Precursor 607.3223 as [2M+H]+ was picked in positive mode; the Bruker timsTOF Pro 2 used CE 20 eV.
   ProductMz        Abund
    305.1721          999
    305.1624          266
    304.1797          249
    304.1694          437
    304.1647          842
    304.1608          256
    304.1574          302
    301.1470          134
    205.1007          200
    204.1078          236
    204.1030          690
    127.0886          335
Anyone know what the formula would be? C16H21N3O3. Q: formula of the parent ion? C32H43N6O6+. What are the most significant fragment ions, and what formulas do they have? 304.1647 C16H22N3O3+, 204.1030 C12H14NO2+. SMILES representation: C=CCNC(=O)NC(C)c1ccc2c(c1)OC(CC)C(=O)N2. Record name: 1-[1-(2-ethyl-3-oxo-3,4-dihydro-2H-1,4-benzoxazin-7-yl)ethyl]-3-(prop-2-en-1-yl)urea.
